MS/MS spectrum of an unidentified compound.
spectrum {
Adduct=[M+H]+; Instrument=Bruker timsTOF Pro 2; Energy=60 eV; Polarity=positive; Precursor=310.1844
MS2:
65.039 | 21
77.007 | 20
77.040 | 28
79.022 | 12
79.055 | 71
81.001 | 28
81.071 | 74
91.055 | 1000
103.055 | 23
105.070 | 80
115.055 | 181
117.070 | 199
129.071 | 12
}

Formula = C17H27NO2S
Groups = secondary amine; benzene ring
Smiles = C(C)S(=O)(=O)CC(C)NC1CCC(C)(c2ccccc2)C1
